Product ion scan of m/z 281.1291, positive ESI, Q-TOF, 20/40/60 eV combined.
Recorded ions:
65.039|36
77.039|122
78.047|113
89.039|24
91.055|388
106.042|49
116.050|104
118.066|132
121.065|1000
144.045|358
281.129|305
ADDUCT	[M+H]+
FORMULA	C17H16N2O2
GROUPS	amide, methoxy, benzene ring, indole
SMILES	c1(OC)cccc(CNC(=O)c2ccc3cc[nH]c3c2)c1
